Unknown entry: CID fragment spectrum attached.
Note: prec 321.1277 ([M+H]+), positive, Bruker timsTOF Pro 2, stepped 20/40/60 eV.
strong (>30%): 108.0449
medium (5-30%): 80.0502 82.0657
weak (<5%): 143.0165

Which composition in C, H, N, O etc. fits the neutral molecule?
C16H20N2O3S
SMILES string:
C(C)C(CS(=O)(=O)c1ccccc1)NC(=O)c1cccn1C
